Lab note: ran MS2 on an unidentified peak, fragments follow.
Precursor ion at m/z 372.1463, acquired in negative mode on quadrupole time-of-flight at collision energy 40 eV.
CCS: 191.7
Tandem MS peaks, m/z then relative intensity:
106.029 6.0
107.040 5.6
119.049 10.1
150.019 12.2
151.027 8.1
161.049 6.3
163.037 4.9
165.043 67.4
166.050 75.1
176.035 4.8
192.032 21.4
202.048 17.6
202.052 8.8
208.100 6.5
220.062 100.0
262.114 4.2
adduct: [M-H]-
neutral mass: 373.1525
precursor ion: C20H22NO6-
fragments: 220.062 C11H10NO4-, 166.050 C8H8NO3-, 165.043 C8H7NO3-
formula: C20H23NO6
rdbe: 10
groups: carboxylic acid; ester; amide; methoxy; benzene ring
smiles: COC(=O)c1ccc(OC(C)C)c(NC(=O)C2C3C=CC(C3)C2C(=O)O)c1
